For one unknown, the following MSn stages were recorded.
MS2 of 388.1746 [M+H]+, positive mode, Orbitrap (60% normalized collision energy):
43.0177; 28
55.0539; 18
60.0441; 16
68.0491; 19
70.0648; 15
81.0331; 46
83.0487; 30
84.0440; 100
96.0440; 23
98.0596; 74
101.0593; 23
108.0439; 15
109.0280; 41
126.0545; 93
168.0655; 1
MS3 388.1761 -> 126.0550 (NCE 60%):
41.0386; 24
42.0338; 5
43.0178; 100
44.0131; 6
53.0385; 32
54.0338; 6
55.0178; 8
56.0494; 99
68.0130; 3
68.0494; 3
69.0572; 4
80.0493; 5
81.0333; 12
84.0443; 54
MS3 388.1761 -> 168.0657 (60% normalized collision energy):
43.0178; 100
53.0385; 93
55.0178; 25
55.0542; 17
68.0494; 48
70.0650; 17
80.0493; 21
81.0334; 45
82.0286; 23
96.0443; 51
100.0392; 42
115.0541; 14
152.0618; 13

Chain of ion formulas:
C21H26NO6+ -(C15H18O4)-> C6H8NO2+
C21H26NO6+ -(C13H16O3)-> C8H10NO3+
{"formula": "C21H25NO6", "smiles": "CC(=O)NC1C(Oc2cccc3ccccc23)OC2COC(C)(C)OC2C1O", "name": "N-[8-hydroxy-2,2-dimethyl-6-(1-naphthyloxy)hexahydropyrano[3,2-d][1,3]dioxin-7-yl]acetamide"}
